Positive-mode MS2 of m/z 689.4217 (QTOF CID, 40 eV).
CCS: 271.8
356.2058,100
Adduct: [2M+Na]+
Formula: C17H27N5O2
